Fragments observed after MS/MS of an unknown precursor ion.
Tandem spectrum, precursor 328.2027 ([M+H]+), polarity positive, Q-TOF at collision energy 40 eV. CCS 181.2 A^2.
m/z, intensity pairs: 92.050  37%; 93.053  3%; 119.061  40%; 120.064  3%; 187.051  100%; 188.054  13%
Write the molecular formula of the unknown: C19H25N3O2. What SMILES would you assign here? c12cc(C)ccn1c(=O)c(C(=O)N1CCCC1CC(C)(C)C)cn2.
